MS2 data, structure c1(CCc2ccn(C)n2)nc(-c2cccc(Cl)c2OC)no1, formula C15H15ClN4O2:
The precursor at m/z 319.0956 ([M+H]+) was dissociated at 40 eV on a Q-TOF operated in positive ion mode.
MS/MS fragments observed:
strong (>30%): 95.061 [C5H7N2+] 109.076 [C6H9N2+]
medium (5-30%): 137.071
